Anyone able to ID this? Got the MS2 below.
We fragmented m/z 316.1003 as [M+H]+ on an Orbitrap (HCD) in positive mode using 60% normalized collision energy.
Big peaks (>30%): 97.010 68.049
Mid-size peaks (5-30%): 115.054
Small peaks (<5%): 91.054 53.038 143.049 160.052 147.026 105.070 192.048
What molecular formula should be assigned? C17H17NO3S
Predicted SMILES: C(C(=O)NCC#CCOc1ccccc1OC)c1cccs1
